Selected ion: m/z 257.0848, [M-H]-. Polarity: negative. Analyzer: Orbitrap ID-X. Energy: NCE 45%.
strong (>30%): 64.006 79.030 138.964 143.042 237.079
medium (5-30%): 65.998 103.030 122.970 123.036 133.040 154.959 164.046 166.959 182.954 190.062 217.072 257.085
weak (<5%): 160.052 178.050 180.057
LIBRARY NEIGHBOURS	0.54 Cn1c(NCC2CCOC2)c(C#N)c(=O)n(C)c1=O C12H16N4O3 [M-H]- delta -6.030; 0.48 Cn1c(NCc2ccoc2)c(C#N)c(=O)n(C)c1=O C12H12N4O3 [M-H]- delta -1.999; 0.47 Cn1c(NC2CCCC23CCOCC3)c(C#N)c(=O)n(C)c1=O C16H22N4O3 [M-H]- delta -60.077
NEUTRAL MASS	258.0928
FORMULA	C10H12F2N4O2
NEUTRAL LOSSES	FH (hydrogen fluoride) to 237.079
SMILES	Cn1c(NCC(C)(F)F)c(C#N)c(=O)n(C)c1=O
